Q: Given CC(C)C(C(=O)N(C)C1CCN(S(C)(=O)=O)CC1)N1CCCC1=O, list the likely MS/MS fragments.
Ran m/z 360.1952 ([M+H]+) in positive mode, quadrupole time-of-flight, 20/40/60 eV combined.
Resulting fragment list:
# ++ [5–30 %]
86.061 [C4H8NO+], 98.061 [C5H8NO+]
# +++ [> 30 %]
140.107 [C8H14NO+], 168.102 [C9H14NO2+]
